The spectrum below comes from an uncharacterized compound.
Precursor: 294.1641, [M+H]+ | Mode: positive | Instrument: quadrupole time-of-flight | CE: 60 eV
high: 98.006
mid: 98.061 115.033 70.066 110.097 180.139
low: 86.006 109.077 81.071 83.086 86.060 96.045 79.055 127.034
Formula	C15H23N3OS
Smiles	O=C(NCc1nccs1)C1CCN(C2CCCCC2)C1
